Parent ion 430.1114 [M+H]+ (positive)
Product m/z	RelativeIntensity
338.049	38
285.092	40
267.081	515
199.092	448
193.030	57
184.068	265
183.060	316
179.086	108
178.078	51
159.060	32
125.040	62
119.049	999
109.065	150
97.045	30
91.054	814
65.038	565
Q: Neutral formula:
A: C22H20FNO5S
Q: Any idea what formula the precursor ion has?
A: C22H21FNO5S+
Q: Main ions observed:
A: 267.081 C17H12FO2+, 119.049 C8H7O+, 91.054 C7H7+
Q: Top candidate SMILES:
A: Cc1ccc(C(O)=C2C(=O)C(=O)N(C3CCS(=O)(=O)C3)C2c2ccccc2F)cc1
Q: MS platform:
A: Orbitrap ID-X, MSn scans merged into one pseudo-MS2
Q: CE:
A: stepped or merged NCE 20/30/40/60
